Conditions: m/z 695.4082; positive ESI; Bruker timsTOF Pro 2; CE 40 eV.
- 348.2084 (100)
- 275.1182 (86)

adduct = [2M+H]+
formula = C22H25N3O
fragments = 348.2084 C22H26N3O+, 275.1182 C18H15N2O+
smiles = c1(C)ccc(NCc2cnc3ccccc3c2)cc1C(=O)N(C)C(C)C
name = N,2-dimethyl-N-(propan-2-yl)-5-{[(quinolin-3-yl)methyl]amino}benzamide
